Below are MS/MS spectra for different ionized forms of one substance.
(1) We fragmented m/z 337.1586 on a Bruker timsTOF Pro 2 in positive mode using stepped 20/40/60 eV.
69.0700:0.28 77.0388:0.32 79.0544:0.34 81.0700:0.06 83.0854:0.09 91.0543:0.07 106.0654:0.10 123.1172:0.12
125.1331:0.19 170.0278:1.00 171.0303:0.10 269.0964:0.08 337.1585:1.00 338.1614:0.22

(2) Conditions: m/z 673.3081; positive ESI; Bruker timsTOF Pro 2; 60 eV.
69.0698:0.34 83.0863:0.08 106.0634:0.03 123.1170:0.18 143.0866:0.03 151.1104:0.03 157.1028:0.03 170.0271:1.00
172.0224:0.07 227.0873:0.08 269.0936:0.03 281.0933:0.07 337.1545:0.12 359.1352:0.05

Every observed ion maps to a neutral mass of 336.1513 from 337.1586 as [M+H]+, 336.1504 from 673.3081 as [2M+H]+.
Question: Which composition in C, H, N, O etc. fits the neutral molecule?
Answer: C17H24N2O3S
Question: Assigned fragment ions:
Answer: from the [2M+H]+ precursor, 170.0271 C7H8NO2S+, 123.1170 C9H15+, 106.0634 C7H8N+, 83.0863 C6H11+, 69.0698 C5H9+
Question: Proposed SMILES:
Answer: CC(C)=CC1C(C(=O)NCc2cccc(S(N)(=O)=O)c2)C1(C)C
